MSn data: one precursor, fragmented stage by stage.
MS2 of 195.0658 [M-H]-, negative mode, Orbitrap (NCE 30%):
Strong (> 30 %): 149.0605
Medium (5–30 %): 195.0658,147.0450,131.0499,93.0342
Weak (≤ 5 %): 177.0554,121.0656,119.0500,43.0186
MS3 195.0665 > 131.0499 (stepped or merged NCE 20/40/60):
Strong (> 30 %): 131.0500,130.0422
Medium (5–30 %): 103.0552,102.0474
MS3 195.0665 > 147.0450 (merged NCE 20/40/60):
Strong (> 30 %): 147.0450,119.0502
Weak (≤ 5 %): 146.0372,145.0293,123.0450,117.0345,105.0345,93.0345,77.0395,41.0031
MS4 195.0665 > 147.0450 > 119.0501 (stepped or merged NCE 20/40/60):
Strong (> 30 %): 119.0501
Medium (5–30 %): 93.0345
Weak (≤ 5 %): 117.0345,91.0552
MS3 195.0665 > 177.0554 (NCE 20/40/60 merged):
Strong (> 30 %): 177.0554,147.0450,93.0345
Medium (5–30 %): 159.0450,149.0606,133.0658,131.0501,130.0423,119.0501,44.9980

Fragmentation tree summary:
C10H11O4- -(CH4O3)-> C9H7O-
C10H11O4- -(CH4O2)-> C9H7O2- -(CO)-> C8H7O-
C10H11O4- -(H2O)-> C10H9O3-
Formula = C10H12O4
Smiles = O=C(O)C(O)CCc1ccc(O)cc1
